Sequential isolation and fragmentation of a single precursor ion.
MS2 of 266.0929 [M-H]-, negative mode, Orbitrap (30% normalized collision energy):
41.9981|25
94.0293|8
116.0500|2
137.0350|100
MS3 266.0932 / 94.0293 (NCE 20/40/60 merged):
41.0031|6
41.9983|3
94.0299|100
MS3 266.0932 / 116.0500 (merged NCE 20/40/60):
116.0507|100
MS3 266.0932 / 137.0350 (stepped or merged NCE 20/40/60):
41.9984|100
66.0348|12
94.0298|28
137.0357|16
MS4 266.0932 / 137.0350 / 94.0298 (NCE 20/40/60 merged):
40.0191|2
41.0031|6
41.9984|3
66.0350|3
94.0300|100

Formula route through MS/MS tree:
C15H12N3O2-, minus C10H8N2O gives C5H4NO-
C15H12N3O2-, minus C7H6N2O2 gives C8H6N-
C15H12N3O2-, minus C9H7N gives C6H5N2O2-, minus CHNO gives C5H4NO-
Anyone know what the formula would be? C15H13N3O2
Output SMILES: O=C(NCc1cc2ccccc2[nH]1)c1cc[nH]c(=O)c1
